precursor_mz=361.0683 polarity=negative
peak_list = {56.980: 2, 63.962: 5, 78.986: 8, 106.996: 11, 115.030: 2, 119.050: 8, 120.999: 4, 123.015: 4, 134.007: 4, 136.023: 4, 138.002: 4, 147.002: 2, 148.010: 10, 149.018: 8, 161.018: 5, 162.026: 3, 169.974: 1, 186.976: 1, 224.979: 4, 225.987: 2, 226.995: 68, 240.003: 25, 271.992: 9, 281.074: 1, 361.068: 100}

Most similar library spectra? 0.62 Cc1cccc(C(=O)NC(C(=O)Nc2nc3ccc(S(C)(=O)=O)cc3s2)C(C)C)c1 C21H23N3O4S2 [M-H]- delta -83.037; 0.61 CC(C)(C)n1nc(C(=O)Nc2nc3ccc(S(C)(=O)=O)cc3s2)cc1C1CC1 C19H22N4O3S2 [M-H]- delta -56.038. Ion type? [M-H]-. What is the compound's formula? C17H18N2O3S2. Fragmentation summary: 240.003 C9H8N2O2S2-, 226.995 C8H7N2O2S2-, 148.010 C7H4N2S-, 119.050 C8H7O-, 78.986 CH3O2S-. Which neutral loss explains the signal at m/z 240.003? C8H9O. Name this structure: 4-methanesulfonyl-N-[2-(4-methoxyphenyl)ethyl]-1,3-benzothiazol-2-amine. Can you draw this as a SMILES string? COc1ccc(CCNc2nc3c(S(C)(=O)=O)cccc3s2)cc1. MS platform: Orbitrap ID-X, MSn scans merged into one pseudo-MS2. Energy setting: merged NCE 20/40/45/60.
